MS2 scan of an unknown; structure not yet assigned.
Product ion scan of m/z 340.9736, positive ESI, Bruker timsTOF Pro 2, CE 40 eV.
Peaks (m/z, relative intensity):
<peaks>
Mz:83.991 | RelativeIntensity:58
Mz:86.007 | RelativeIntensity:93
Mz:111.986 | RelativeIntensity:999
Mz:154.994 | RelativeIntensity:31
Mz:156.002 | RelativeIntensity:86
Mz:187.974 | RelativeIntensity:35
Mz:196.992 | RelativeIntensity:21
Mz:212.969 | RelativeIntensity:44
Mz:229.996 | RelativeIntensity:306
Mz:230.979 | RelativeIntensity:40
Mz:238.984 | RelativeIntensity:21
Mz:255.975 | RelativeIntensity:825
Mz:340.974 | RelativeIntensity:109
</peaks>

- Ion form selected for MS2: [M+H]+
- Neutral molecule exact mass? 339.9656
- Precursor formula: C12H7ClFN4OS2+
- Major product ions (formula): 255.975 C9H4ClFN3OS+; 229.996 C8H6ClFN3S+; 111.986 C4H2NOS+
- Label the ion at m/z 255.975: C9H4ClFN3OS+
- Proposed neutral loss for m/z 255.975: C3H3NS
- What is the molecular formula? C12H6ClFN4OS2
- What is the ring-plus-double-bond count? 11
- Structural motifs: amide; benzene ring; thiazole; aryl fluoride; aryl chloride
- Connectivity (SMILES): c1(F)cccc(Cl)c1-c1nnc(NC(=O)c2cscn2)s1
